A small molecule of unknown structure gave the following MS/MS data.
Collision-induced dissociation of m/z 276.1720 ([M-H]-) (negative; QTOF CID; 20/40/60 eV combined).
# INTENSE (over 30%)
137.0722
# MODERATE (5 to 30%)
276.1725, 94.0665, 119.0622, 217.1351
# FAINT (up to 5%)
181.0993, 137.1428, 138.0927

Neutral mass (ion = [M-H]-): 276.1720 + 1.0073 = 277.1793 Da.
8 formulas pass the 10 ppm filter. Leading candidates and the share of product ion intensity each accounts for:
C15H23N3O2 +0.9 ppm, 99%
C10H24ClN7 +4.0 ppm, 89%
C8H20FN9O +6.5 ppm, 90%
The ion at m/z 181.0993 discriminates the candidates: C15H23N3O2 gives C9H13N2O2-, while C8H20FN9O offers no subformula.
Formula C15H23N3O2 matches the most product ion signal (+0.9 ppm, 6 rings plus double bonds).
Annotated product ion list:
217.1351 C13H17N2O-, loss of C2H5NO
181.0993 C9H13N2O2-, loss of C6H9N
137.0722 C7H9N2O-, loss of C8H13NO
119.0622 C7H7N2-, loss of C8H15NO2
94.0665 C6H8N-, loss of C9H14N2O2
Pieces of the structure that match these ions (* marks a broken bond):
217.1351 *C1(NC(=O)c2[nH]c(C)cc2C)CCCCC1
181.0993 *C(=O)NC1(CC(N)=O)CCCCC1
137.0722 *NC(=O)c1[nH]c(C)cc1C
94.0665 *c1[nH]c(C)cc1C
Note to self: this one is Cc1cc(C)c(C(=O)NC2(CC(N)=O)CCCCC2)[nH]1, C15H23N3O2.
